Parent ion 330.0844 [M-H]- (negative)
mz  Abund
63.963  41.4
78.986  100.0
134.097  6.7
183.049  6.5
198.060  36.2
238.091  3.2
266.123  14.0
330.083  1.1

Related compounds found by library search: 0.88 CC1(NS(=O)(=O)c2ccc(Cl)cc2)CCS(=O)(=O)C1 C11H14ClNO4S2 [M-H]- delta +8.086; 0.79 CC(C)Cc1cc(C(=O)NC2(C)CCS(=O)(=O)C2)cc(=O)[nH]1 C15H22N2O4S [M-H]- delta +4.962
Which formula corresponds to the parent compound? C14H21NO4S2
Which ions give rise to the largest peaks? 198.060 C9H12NO2S-, 78.986 CH3O2S-, 63.963 O2S-
Library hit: N-(3-methyl-1,1-dioxo-1lambda6-thiolan-3-yl)-4-propylbenzene-1-sulfonamide
Report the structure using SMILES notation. CCCc1ccc(S(=O)(=O)NC2(C)CCS(=O)(=O)C2)cc1
MS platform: Bruker timsTOF Pro 2
Collision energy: 40 eV
CCS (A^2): 177.9
